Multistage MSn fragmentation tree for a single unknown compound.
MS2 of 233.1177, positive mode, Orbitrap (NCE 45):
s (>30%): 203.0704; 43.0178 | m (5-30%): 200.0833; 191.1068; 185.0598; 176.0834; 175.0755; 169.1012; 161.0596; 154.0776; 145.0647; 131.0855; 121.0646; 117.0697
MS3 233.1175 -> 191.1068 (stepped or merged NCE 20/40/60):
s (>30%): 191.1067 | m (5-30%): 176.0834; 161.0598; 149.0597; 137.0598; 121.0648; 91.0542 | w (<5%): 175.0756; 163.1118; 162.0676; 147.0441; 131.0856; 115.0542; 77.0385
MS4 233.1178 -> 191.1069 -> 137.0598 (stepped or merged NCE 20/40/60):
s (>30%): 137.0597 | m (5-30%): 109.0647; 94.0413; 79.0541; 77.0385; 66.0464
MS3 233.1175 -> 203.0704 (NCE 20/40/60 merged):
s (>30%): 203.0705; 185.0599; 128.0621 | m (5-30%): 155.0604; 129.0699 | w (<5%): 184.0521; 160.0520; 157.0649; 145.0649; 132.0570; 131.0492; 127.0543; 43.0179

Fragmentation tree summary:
C14H17O3+ -(C2H2O)-> C12H15O2+ -(C4H6)-> C8H9O2+
C14H17O3+ -(C2H6)-> C12H11O3+
ADDUCT: [M+H]+
FORMULA: C14H16O3
CLASS: 1-benzopyrans
SMILES: COc1cc2c(cc1C(C)=O)C=CC(C)(C)O2
NAME: Encecalin
REPORTED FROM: Encelia farinosa, Tithonia diversifolia and others
